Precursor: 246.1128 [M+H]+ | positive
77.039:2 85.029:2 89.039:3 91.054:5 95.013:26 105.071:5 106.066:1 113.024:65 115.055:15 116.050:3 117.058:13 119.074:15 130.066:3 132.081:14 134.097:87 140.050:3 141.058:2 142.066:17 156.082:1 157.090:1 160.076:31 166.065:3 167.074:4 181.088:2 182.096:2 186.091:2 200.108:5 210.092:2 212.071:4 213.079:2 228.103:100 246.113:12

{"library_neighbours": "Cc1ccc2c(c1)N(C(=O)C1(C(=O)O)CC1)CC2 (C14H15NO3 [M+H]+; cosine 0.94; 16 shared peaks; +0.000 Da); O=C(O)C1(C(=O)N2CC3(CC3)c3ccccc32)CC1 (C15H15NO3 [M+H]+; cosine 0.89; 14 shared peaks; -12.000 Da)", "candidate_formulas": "C14H15NO3 (+1.3 ppm), C7H15N7OS (-1.5 ppm), C9H18F3NOS (-2.4 ppm), C9H15F4NO2 (+6.7 ppm), C8H17F2NO5 (-8.0 ppm); 12 CHNOPSFCl formulas within 10 ppm", "formula": "C14H15NO3", "precursor_ion": "C14H16NO3+", "neutral_losses": "H2O (water) to 228.103", "rdbe": "8", "smiles": "Cc1cccc2c1CCN2C(=O)C1(C(=O)O)CC1", "instrument": "Bruker timsTOF Pro 2", "collision_energy": "stepped 20/40/60 eV", "ccs": "153.1"}
